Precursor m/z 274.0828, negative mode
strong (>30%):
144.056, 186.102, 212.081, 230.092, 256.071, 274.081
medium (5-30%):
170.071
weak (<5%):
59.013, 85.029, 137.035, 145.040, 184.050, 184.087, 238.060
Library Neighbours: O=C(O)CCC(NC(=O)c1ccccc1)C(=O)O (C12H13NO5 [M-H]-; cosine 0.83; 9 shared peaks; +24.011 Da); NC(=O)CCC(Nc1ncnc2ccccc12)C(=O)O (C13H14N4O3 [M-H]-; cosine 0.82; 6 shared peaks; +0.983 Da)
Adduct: [M-H]-
Formula: C13H13N3O4
Smiles: c12ccccc1ncnc2NC(CCC(=O)O)C(=O)O
Instrument: Orbitrap ID-X
Collision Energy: 20% (normalized)
